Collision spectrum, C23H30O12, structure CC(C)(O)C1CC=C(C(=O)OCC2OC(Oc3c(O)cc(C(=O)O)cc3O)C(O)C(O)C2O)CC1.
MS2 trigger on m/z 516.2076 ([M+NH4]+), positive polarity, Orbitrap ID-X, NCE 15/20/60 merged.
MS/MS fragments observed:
+++, 30-100%	329.1594 [C16H25O7+], 311.1491 [C16H23O6+], 167.1068 [C10H15O2+], 149.0961 [C10H13O+], 93.0696 [C7H9+]
++, 5-30%	293.1387 [C16H21O5+], 121.1010 [C9H13+], 111.0437 [C6H7O2+], 109.0281 [C6H5O2+], 97.0282 [C5H5O2+], 93.0332 [C6H5O+], 81.0697 [C6H9+], 81.0332 [C5H5O+], 79.0539 [C6H7+], 69.0332 [C4H5O+]
+, 0-5%	139.1118 [C9H15O+], 105.0695 [C8H9+], 85.0281 [C4H5O2+], 67.0540 [C5H7+], 59.0489 [C3H7O+]
